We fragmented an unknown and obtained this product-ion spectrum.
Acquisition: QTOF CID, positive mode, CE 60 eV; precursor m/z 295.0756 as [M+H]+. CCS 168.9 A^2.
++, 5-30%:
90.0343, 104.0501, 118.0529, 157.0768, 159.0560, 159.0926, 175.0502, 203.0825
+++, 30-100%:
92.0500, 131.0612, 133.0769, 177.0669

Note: [M+H]+ assumed; M = 295.0756 - 1.0073 = 294.0683 Da.
There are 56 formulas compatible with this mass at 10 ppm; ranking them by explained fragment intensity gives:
C12H12FN4O2P +0.5 ppm, 100%
C8H9F3N6O3 -1.7 ppm, 100%
C13H14N2O4S +3.0 ppm, 100%
C11H11FN6OS -5.4 ppm, 100%
Although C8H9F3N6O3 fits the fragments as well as C13H14N2O4S does, the formula is C13H14N2O4S (+3.0 ppm, RDBE 8).
Which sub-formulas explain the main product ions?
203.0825 C11H11N2O2+, loss of C2H4O2S
177.0669 C9H9N2O2+, loss of C4H6O2S
159.0926 C10H11N2+, loss of C3H4O4S
159.0560 C9H7N2O+, loss of C4H8O3S
157.0768 C10H9N2+, loss of C3H6O4S
133.0769 C8H9N2+, loss of C5H6O4S
131.0612 C8H7N2+, loss of C5H8O4S
Pieces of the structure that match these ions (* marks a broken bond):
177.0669 *n1c(C)nc2cc(C(=O)O)ccc21
159.0560 *C(=O)c1ccc2c(c1)nc(C)n2*
133.0769 *c1ccc2c(c1)nc(C)n2*
131.0612 *c1ccc2c(c1)nc(C)n2*
Best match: Cc1nc2cc(C(=O)O)ccc2n1C1CCS(=O)(=O)C1 [C13H14N2O4S]
